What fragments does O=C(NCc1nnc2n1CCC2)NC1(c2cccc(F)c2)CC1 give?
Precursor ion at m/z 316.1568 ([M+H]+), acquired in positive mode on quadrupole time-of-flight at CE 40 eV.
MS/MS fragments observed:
strong (>30%): 122.072
medium (5-30%): 110.072 139.099 165.078 [C7H9N4O+]
weak (<5%): 135.062 [C9H8F+]
Collision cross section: 172.2
